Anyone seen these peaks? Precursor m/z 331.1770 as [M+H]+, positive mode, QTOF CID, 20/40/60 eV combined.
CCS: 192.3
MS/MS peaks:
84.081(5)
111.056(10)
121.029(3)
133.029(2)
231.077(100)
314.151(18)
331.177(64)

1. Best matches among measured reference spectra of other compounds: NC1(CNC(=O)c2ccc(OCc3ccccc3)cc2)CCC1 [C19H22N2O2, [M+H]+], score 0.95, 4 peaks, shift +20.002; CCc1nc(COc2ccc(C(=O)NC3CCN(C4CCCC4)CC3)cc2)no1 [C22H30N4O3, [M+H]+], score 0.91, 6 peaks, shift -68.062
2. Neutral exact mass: 330.1692
3. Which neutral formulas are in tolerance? C17H22N4O3 (+1.6 ppm), C16H27ClN2O3 (-3.9 ppm), C11H23N8O2P (+4.7 ppm), C13H18N10O (+9.7 ppm); 39 CHNOPSFCl formulas within 10 ppm
4. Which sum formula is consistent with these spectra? C17H22N4O3
5. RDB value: 9
6. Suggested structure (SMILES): CCc1nc(COc2ccc(C(=O)NCC3CCCN3)cc2)no1
7. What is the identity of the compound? 4-[(5-ethyl-1,2,4-oxadiazol-3-yl)methoxy]-N-[(pyrrolidin-2-yl)methyl]benzamide
